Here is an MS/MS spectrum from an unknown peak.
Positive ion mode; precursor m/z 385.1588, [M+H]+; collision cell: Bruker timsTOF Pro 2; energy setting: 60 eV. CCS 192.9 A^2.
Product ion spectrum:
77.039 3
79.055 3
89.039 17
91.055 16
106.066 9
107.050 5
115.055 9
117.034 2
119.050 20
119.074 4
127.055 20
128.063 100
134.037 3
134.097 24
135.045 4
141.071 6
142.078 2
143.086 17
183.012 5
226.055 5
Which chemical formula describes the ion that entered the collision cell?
C21H25N2O3S+
Composition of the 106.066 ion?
C7H8N+
State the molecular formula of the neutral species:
C21H24N2O3S
Hydrogen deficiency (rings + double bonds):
11
What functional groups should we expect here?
amide; sulfonamide; benzene ring; piperidine
Structure, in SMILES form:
CCNS(=O)(=O)c1ccc(C)c(C(=O)N2CC3CCC2c2ccccc23)c1
Name:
3-[(1S,8S)-9-azatricyclo[6.2.2.0,2,7]dodeca-2,4,6-triene-9-carbonyl]-N-ethyl-4-methylbenzene-1-sulfonamide
